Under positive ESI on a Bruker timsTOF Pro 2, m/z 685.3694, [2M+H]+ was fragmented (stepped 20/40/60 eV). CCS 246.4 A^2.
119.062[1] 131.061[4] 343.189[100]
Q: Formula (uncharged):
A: C17H22N6O2
Q: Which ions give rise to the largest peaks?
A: 343.189 C17H23N6O2+; 131.061 C8H7N2+
Q: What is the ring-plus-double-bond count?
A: 10
Q: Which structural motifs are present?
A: methoxy; tertiary amine; pyridine; pyrrolidine; imidazole
Q: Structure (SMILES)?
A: CCn1c(C2CC(OC)CN2Cc2cccc3nccn23)n[nH]c1=O
